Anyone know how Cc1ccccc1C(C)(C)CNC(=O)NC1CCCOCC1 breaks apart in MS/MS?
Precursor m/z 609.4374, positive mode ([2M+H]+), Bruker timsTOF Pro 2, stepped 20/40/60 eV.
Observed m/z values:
81.0697 15 C6H9+
99.0805 28 C6H11O+
116.1073 57 C6H14NO+
305.2228 100 C18H29N2O2+
CCS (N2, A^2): 253.3
